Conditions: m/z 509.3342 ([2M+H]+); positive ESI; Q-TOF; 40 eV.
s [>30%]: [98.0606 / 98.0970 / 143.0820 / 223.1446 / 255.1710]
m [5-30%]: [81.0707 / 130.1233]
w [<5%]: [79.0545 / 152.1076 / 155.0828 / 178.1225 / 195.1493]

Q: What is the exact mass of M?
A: 254.1630
Q: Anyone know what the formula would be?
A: C13H22N2O3
Q: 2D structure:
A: COCC1(CNC(=O)C2CCCC(=O)N2)CCC1
